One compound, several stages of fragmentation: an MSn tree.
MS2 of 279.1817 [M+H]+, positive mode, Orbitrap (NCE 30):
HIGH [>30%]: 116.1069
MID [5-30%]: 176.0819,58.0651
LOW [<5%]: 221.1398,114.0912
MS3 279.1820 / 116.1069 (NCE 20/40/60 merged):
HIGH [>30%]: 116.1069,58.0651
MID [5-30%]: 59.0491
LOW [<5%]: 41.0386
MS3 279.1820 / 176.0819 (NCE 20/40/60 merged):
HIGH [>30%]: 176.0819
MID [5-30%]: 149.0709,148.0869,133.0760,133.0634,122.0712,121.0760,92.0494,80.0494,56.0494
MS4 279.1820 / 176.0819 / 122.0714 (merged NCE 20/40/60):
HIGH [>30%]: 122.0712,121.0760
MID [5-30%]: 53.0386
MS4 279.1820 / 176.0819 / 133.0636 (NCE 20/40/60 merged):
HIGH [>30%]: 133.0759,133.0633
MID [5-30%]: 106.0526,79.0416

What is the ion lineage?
C14H23N4O2+, minus C8H9N3O gives C6H14NO+
C14H23N4O2+, minus C5H13NO gives C9H10N3O+, minus C3H2O gives C6H8N3+
C14H23N4O2+, minus C5H13NO gives C9H10N3O+, minus C2H3O gives C7H7N3+
1. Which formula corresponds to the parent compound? C14H22N4O2
2. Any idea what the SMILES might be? CCN(Cc1cc(-c2cnn(C)c2C)no1)C(C)CO
